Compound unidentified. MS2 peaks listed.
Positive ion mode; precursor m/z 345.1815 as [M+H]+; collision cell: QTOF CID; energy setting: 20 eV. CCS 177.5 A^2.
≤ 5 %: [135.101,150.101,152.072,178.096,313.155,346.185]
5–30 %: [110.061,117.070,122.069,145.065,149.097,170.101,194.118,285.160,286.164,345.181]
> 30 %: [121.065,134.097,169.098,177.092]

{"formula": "C19H24N2O4", "smiles": "CCC(NC(=O)CCc1c(C)noc1C)(C(=O)OC)c1ccccc1"}
